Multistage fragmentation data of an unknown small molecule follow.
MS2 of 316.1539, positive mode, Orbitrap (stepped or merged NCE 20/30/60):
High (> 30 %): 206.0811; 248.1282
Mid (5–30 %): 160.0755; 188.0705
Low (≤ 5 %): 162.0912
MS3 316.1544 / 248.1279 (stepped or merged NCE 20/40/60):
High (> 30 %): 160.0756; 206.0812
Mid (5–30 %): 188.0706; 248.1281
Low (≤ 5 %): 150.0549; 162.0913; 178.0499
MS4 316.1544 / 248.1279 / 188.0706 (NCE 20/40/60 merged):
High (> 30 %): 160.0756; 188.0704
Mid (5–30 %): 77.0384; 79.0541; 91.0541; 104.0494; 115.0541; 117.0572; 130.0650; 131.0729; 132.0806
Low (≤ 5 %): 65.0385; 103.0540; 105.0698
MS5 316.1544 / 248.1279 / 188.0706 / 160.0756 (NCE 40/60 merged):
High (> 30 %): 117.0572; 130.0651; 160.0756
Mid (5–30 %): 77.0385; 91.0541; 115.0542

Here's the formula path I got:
C18H22NO4+, minus C4H4O gives C14H18NO3+, minus C3H8O gives C11H10NO2+, minus CO gives C10H10NO+
Which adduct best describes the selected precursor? [M+H]+
What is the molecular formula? C18H21NO4
Tentative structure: CC1=C(C(=O)OC(C)C)C(c2ccco2)C2=C(CCCC2=O)N1
